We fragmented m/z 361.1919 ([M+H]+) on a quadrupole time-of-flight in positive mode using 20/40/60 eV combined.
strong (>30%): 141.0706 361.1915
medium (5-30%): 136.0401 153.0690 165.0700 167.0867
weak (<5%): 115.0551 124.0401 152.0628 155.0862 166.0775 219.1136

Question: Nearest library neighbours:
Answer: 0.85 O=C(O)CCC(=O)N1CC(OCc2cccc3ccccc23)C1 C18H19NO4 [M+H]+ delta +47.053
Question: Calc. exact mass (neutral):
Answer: 360.1838
Question: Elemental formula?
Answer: C23H24N2O2
Question: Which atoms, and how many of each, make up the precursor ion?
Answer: C23H25N2O2+
Question: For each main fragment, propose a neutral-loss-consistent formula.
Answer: 167.0867 C13H11+; 165.0700 C13H9+; 141.0706 C11H9+
Question: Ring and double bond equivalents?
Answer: 13
Question: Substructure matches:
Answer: carboxylic acid, tertiary amine, benzene ring, pyridine, pyrrolidine
Question: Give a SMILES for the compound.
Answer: CC1(Cc2cccc3ccccc23)CCCN1Cc1ncccc1C(=O)O
